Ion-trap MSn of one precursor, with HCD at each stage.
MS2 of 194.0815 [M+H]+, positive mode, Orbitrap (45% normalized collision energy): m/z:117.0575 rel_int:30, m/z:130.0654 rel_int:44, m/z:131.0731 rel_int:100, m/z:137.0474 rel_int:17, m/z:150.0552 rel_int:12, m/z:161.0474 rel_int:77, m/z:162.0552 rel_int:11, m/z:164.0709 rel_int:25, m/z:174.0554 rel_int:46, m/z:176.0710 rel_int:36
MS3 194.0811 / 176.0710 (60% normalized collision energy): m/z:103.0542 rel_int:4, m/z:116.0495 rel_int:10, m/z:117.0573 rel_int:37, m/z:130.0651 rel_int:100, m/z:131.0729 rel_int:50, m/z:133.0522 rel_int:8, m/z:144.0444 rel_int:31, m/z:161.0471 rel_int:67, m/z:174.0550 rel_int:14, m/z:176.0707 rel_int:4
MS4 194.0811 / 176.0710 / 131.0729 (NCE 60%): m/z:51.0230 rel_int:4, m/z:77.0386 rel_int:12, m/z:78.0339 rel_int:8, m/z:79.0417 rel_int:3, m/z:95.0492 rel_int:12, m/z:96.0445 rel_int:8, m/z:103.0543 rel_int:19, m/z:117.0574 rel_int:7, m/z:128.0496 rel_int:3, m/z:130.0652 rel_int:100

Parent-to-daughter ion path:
C10H12NO3+, minus H2O gives C10H10NO2+, minus CHO2 gives C9H9N+
FORMULA	C10H11NO3
SMILES	O=C(O)c1ccnc(C2CCCO2)c1
